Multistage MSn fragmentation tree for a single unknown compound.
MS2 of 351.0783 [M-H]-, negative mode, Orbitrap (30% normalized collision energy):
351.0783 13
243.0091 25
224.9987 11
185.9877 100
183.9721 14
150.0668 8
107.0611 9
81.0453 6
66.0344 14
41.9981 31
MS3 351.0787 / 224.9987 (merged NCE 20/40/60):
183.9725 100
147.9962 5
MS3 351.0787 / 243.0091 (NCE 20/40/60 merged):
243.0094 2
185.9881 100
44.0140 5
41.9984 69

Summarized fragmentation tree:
C16H17Cl2N4O-, minus C6H10N2O gives C10H7Cl2N2-
C16H17Cl2N4O-, minus C6H8N2 gives C10H9Cl2N2O-
FORMULA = C16H18Cl2N4O
SMILES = Cc1cc(C(=O)N2CCCN(c3ccc(Cl)c(Cl)c3)CC2)n[nH]1
NAME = 1-(3,4-dichlorophenyl)-4-(3-methyl-1H-pyrazole-5-carbonyl)-1,4-diazepane
